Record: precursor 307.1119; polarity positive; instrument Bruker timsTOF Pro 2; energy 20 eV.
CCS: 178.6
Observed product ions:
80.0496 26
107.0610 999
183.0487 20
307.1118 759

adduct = [M+H]+
candidate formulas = C15H18N2O3S (+2.6 ppm), C14H23ClO3S (-3.3 ppm), C13H15FN6S (-5.5 ppm); 53 CHNOPSFCl formulas within 10 ppm
formula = C15H18N2O3S
fragments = 107.0610 C6H7N2+
smiles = COc1cc(C)c(C)cc1S(=O)(=O)NCc1ccncc1
